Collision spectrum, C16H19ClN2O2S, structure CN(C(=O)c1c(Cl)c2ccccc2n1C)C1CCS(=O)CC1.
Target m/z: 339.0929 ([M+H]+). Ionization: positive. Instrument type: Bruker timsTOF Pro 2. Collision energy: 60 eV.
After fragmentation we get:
123.0003	100;
164.0269	17 (C9H7ClN+);
192.0223	10 (C10H7ClNO+);
117.0375	3 (C5H9OS+);
128.0496	2 (C9H6N+)
CCS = 175.2
